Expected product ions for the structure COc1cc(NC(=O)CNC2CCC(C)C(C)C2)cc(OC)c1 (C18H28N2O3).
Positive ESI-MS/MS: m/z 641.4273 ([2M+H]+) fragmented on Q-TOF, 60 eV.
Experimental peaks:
154.086  100 <C8H12NO2+>
140.144  37 <C9H18N+>
211.108  9 <C10H15N2O3+>
321.218  9 <C18H29N2O3+>
109.102  5 <C8H13+>
111.118  4 <C8H15+>
194.085  4
69.071  2 <C5H9+>
